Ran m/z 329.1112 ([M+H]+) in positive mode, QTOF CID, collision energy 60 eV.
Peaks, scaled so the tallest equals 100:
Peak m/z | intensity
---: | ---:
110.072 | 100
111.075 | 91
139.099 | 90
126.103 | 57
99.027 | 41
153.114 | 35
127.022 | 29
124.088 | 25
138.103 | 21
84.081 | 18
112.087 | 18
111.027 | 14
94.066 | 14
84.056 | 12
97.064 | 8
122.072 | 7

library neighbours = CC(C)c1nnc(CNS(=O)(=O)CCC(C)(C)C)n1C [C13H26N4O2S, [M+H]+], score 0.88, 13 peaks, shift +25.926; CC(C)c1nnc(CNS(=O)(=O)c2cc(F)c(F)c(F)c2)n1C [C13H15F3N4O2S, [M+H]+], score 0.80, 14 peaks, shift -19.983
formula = C13H20N4O2S2
smiles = Cc1cc(S(=O)(=O)NCc2nnc(C(C)C)n2C)sc1C
name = 4,5-dimethyl-N-{[4-methyl-5-(propan-2-yl)-4H-1,2,4-triazol-3-yl]methyl}thiophene-2-sulfonamide
